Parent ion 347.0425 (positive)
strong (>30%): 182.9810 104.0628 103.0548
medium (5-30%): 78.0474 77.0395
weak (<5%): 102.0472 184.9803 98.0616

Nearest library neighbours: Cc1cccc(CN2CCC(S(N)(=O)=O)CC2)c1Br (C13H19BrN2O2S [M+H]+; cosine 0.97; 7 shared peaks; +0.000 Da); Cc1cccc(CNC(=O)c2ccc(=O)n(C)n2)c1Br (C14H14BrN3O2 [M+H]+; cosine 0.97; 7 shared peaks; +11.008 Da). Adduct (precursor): [M+H]+. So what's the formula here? C13H19BrN2O2S. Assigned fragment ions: 182.9810 C8H8Br+, 104.0628 C8H8+, 103.0548 C8H7+, 78.0474 C6H6+, 77.0395 C6H5+. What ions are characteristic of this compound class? 77.0395 = phenyl. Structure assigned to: 1-[(2-bromo-3-methylphenyl)methyl]piperidine-3-sulfonamide. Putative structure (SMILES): Cc1cccc(CN2CCCC(S(N)(=O)=O)C2)c1Br. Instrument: Bruker timsTOF Pro 2. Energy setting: 60 eV. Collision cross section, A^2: 167.3.
